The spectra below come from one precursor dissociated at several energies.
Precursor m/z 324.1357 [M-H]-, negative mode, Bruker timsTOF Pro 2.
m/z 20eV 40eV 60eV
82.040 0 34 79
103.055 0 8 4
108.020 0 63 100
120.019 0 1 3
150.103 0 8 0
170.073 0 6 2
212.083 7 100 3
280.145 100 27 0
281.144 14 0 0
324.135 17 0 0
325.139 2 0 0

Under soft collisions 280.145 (C17H18N3O-) leads; under hard collisions 108.020 (C4H2N3O-) leads.
1. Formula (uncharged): C18H19N3O3
2. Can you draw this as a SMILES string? O=C1OC(C(=O)Nc2ccnn2C2CCCC2)Cc2ccccc21
3. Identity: N-(1-cyclopentyl-1H-pyrazol-5-yl)-1-oxo-3,4-dihydro-1H-2-benzopyran-3-carboxamide
